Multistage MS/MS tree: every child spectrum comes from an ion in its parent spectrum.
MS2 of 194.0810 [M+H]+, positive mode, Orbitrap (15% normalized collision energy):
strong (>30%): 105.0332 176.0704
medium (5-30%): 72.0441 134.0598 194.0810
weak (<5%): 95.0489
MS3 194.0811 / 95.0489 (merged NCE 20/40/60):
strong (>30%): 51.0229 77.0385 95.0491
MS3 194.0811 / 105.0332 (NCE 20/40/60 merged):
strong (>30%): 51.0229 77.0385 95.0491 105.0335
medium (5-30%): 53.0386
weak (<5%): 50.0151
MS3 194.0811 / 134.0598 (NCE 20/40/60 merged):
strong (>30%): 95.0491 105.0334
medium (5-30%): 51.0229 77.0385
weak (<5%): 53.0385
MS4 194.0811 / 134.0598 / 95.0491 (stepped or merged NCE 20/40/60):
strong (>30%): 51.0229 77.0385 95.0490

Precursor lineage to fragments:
C10H12NO3+, minus C3H7NO2 gives C7H5O+
C10H12NO3+, minus C2H4O2 gives C8H8NO+, minus C2HN gives C6H7O+
Elemental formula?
C10H11NO3
What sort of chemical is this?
Benzene and substituted derivatives
Can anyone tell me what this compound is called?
Betamipron
Proposed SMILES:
N(CCC(=O)O)C(=O)c1ccccc1
